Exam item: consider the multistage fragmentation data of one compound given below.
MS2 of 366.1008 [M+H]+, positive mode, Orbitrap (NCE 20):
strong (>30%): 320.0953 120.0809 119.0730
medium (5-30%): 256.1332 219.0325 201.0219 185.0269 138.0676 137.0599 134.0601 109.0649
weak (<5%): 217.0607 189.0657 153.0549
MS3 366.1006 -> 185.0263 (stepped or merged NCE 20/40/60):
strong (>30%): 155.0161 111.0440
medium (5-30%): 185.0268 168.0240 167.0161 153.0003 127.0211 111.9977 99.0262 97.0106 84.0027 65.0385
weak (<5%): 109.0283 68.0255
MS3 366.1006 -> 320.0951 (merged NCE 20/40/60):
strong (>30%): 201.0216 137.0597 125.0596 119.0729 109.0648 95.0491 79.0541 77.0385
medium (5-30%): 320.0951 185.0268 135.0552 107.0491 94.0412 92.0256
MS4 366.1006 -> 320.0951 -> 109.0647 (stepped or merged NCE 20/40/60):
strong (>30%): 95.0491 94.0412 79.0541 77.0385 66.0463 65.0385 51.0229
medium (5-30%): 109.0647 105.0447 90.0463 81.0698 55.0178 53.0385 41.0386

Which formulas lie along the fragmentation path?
C17H20NO6S+ -(C9H11NO3)-> C8H9O3S+
C17H20NO6S+ -(CH2O2)-> C16H18NO4S+ -(C9H9NO3S)-> C7H9O+
Formula	C17H19NO6S
Smiles	O=S(=O)(NC(Cc1ccccc1)C(=O)O)c1cc(OC)ccc1OC
